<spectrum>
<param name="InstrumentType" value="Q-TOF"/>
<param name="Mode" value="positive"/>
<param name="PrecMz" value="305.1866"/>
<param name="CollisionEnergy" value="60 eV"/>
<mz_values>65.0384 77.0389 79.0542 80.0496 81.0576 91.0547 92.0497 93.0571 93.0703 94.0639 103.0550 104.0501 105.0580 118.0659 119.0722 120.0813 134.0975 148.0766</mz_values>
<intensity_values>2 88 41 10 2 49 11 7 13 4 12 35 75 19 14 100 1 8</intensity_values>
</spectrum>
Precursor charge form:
[M+H]+
What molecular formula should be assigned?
C17H24N2O3
Deduced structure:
CN(C)c1cccc(C(=O)N2CCOC(C3CCCO3)C2)c1
What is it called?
N,N-dimethyl-3-[2-(oxolan-2-yl)morpholine-4-carbonyl]aniline
